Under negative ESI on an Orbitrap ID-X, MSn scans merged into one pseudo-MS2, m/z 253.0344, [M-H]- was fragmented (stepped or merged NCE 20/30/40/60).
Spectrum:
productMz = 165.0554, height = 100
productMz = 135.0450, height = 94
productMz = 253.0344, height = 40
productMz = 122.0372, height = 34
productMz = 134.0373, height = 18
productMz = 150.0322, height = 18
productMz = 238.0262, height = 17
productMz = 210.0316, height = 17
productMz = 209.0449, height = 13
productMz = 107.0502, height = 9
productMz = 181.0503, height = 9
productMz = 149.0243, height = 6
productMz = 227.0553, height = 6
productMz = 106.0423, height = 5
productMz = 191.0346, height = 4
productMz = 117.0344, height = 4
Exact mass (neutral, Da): 254.0427. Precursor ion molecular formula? C11H9O7-. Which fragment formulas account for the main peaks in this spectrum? 165.0554 C9H9O3-, 135.0450 C8H7O2-, 122.0372 C7H6O2-. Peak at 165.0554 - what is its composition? C9H9O3-. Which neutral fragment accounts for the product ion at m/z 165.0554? C2O4. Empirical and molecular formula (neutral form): C11H10O7. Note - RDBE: 7. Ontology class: Benzenoids > Benzene and substituted derivatives > Benzoic acids and derivatives. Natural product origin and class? Polyketides / Cyclic polyketides / Phthalide derivatives. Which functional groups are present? carboxylic acid; lactone; phenol; alcohol; methoxy; benzene ring. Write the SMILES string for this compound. COc1c(C)c(O)c(C(=O)O)c2c1C(=O)OC2O. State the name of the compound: (+/-)-strobide B.
